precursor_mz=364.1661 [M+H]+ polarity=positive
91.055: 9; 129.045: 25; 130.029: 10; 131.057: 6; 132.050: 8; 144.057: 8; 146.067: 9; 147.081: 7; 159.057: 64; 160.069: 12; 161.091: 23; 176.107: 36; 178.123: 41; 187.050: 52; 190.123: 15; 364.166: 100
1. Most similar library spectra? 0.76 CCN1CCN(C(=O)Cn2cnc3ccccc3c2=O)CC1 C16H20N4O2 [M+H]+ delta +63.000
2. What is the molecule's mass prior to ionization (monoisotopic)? 363.1583
3. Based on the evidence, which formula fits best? C21H21N3O3
4. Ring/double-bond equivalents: 13
5. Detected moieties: amide, methoxy, benzene ring, pyrimidine
6. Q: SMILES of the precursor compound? COc1cccc2c1CCN(C(=O)Cn1cnc3ccccc3c1=O)CC2
7. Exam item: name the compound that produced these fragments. 3-[2-(6-methoxy-2,3,4,5-tetrahydro-1H-3-benzazepin-3-yl)-2-oxoethyl]-3,4-dihydroquinazolin-4-one
8. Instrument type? Bruker timsTOF Pro 2
9. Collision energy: 20/40/60 eV combined
10. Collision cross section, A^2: 184.9
